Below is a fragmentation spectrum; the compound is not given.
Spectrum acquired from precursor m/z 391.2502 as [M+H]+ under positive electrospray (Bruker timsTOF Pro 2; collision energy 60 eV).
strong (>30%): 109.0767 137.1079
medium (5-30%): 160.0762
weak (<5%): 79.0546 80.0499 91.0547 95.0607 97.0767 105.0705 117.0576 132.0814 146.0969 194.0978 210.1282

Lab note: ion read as [M+H]+, so M = 391.2502 - 1.0073 = 390.2429 Da.
Within 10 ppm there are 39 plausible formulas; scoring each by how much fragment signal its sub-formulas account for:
C21H31FN4O2 -0.5 ppm, 99%
C22H35N2O2P -1.8 ppm, 99%
C24H30N4O +2.5 ppm, 100%
C21H34N4OS -6.2 ppm, 99%
Note: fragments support C24H30N4O best. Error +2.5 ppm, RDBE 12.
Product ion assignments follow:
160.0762 C10H10NO+, loss of C14H21N3
137.1079 C8H13N2+, loss of C16H18N2O
132.0814 C9H10N+, loss of C15H21N3O
109.0767 C6H9N2+, loss of C18H22N2O
91.0547 C7H7+, loss of C17H24N4O; benzyl/tropylium
Bond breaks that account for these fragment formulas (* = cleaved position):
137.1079 *CCCn1nc(C)cc1C
132.0814 *CCNC(*)c1ccccc1
109.0767 *Cn1nc(C)cc1C
The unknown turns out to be 2-{[3-(3,5-dimethyl-1H-pyrazol-1-yl)propyl]amino}-N-(2,5-dimethylphenyl)-2-phenylacetamide; its formula is C24H30N4O and its SMILES is Cc1ccc(C)c(NC(=O)C(NCCCn2nc(C)cc2C)c2ccccc2)c1.
